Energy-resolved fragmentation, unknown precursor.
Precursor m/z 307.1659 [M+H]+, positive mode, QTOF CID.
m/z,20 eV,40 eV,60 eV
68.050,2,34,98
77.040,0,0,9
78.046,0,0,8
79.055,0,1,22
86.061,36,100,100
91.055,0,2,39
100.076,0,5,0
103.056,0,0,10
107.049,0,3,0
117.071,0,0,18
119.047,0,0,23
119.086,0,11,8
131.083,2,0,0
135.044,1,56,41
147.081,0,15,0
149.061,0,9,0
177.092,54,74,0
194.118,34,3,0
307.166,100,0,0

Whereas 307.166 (C16H23N2O4+) is the most intense fragment under gentle conditions, 86.061 (C4H8NO+) prevails under harsh ones.
fragments: 194.118 C11H16NO2+, 177.092 C11H13O2+, 147.081 C10H11O+, 119.086 C9H11+, 117.071 C9H9+, 86.061 C4H8NO+, 79.055 C6H7+, 68.050 C4H6N+
formula: C16H22N2O4
smiles: N(CC(C)(C)c1ccc2c(c1)OCO2)C(=O)C1CC(O)CN1
name: N-[2-(1,3-dioxaindan-5-yl)-2-methylpropyl]-4-hydroxypyrrolidine-2-carboxamide
